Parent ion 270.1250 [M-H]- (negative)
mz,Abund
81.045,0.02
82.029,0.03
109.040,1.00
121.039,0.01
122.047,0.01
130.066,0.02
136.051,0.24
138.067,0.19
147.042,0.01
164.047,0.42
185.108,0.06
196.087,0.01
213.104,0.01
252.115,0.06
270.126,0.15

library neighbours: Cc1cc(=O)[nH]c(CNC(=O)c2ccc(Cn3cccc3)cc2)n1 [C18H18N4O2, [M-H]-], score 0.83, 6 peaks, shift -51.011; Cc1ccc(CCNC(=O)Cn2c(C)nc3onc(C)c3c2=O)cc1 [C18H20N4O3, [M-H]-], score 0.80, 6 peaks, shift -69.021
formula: C15H17N3O2
neutral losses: H2O (water) to 252.115
groups: amide, benzene ring, pyrimidine
smiles: Cc1cc(=O)[nH]c(CNC(=O)c2c(C)cccc2C)n1
name: 2,6-dimethyl-N-[(4-methyl-6-oxo-1,6-dihydropyrimidin-2-yl)methyl]benzamide
instrument: Bruker timsTOF Pro 2
collision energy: 40 eV
ccs: 170.6
